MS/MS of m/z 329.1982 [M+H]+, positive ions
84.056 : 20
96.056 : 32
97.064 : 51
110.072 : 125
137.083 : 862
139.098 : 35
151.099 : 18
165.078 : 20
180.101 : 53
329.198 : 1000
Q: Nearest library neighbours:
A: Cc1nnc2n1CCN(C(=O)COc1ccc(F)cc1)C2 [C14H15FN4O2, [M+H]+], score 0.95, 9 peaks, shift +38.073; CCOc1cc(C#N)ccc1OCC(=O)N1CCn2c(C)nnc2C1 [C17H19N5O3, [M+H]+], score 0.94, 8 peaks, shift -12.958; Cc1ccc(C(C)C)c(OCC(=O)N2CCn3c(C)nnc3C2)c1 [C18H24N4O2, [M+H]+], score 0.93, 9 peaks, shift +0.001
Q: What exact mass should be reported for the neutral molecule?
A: 328.1899
Q: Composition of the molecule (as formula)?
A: C18H24N4O2
Q: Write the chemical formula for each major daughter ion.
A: 139.098 C6H11N4+, 137.083 C6H9N4+, 110.072 C5H8N3+, 96.056 C4H6N3+
Q: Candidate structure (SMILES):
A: Cc1ccc(C(C)C)cc1OCC(=O)N1CCn2c(C)nnc2C1
Q: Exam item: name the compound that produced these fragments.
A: 2-[2-methyl-5-(propan-2-yl)phenoxy]-1-{3-methyl-5H,6H,7H,8H-[1,2,4]triazolo[4,3-a]pyrazin-7-yl}ethan-1-one
Q: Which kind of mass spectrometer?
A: Bruker timsTOF Pro 2
Q: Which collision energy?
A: 20/40/60 eV combined
Q: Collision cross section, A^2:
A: 173.4
